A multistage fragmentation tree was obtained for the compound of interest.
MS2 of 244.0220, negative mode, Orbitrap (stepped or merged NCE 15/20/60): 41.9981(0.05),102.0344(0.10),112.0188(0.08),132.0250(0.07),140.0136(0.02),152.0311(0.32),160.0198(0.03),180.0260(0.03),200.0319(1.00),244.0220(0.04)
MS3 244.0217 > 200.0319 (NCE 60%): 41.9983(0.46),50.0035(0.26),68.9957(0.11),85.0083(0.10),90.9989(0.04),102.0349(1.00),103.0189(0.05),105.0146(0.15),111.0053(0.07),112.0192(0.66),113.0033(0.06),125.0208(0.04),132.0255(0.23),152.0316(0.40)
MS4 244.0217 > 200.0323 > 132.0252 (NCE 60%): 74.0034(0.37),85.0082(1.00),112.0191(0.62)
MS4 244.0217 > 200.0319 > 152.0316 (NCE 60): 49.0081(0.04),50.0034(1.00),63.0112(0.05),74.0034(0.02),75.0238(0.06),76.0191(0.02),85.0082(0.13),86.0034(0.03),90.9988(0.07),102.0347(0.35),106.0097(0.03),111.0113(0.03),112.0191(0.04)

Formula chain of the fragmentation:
C10H5F3NO3- -(CO2)-> C9H5F3NO- -(CHFO)-> C8H4F2N-
1. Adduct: [M-H]-
2. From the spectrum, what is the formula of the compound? C10H6F3NO3
3. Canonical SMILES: Cc1cc(C(F)(F)F)c2cc(C(=O)O)oc2n1
4. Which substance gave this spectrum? 6-methyl-4-(trifluoromethyl)furo[2,3-b]pyridine-2-carboxylic acid
